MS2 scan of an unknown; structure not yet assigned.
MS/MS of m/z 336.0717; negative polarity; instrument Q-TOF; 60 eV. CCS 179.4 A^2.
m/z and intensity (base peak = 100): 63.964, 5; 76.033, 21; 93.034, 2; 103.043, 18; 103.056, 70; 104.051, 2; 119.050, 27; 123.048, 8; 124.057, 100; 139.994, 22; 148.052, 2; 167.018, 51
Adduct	[M-H]-
Formula	C16H16FNO4S
Smiles	Cc1ccc(F)c(NS(=O)(=O)c2ccc(CCC(=O)O)cc2)c1
